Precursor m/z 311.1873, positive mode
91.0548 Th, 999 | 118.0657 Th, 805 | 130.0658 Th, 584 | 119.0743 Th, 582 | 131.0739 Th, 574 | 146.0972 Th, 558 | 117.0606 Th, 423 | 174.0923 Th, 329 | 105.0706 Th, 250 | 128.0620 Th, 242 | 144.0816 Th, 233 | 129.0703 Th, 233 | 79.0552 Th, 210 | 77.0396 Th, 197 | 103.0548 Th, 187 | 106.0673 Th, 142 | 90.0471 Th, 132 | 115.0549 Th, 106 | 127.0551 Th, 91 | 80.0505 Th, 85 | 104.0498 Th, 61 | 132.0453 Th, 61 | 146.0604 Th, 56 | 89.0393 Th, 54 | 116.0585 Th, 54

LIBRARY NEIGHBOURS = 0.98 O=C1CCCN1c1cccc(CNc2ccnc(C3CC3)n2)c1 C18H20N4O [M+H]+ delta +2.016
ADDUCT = [M+H]+
CANDIDATE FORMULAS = C18H22N4O (+2.1 ppm), C17H27ClN2O (-3.8 ppm), C12H24F2N4O3 (-5.2 ppm), C17H26O5 (+6.4 ppm); 24 CHNOPSFCl formulas within 10 ppm
FORMULA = C18H22N4O
PRECURSOR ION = C18H23N4O+
NAME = 1-[3-({[2-(propan-2-yl)pyrimidin-4-yl]amino}methyl)phenyl]pyrrolidin-2-one
SMILES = CC(C)c1nccc(NCc2cccc(N3CCCC3=O)c2)n1
INSTRUMENT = Bruker timsTOF Pro 2
COLLISION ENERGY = 60 eV
CCS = 173.8
